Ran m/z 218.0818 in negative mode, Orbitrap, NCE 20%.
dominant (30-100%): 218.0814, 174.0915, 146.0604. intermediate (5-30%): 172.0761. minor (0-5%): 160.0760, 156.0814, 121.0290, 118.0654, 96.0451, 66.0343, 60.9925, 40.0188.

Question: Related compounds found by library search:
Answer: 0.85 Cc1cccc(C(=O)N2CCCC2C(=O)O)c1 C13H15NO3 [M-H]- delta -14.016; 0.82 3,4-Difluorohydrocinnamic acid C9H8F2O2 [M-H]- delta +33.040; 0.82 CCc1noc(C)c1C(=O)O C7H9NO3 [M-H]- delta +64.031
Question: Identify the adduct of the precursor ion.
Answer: [M-H]-
Question: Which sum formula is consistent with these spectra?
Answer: C12H13NO3
Question: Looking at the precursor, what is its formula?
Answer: C12H12NO3-
Question: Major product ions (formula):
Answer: 174.0915 C11H12NO-, 172.0761 C11H10NO-, 146.0604 C9H8NO-, 118.0654 C8H8N-, 66.0343 C4H4N-
Question: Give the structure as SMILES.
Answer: O=C(O)C1CCCN1C(=O)c1ccccc1
